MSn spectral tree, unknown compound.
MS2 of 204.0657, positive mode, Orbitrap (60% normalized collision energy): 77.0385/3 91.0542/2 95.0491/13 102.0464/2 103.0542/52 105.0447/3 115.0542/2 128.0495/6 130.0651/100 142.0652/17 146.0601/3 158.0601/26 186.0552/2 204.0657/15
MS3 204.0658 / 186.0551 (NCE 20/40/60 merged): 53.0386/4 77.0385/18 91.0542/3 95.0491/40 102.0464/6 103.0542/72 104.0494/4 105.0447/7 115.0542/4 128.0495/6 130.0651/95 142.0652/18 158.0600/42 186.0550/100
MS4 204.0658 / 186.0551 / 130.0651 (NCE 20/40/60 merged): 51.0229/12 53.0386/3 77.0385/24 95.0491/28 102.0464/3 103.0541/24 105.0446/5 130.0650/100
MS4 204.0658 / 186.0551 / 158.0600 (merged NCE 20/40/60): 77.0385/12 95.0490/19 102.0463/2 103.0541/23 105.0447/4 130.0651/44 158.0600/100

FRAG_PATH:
C11H10NO3+, minus H2O gives C11H8NO2+, minus C2O2 gives C9H8N+
C11H10NO3+, minus H2O gives C11H8NO2+, minus CO gives C10H8NO+
By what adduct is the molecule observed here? [M+H]+. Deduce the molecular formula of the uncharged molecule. C11H9NO3. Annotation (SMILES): Cc1cccc2c(=O)c(C(=O)O)c[nH]c12.
